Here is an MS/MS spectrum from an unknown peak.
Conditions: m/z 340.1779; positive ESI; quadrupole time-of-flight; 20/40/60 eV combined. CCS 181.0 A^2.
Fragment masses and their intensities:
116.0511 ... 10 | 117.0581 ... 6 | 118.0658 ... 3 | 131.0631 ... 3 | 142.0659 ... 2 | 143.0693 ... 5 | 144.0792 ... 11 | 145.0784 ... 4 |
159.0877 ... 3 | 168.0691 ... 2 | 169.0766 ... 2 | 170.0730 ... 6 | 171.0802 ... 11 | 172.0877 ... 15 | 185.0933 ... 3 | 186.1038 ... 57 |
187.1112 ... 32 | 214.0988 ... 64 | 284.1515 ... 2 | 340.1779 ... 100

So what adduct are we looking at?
[M+H]+
Molecular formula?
C18H21N5O2
SMILES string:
N(C)(Cc1cc(C)on1)C(=O)c1cc(C2CC2)nc2c1c(C)nn2C
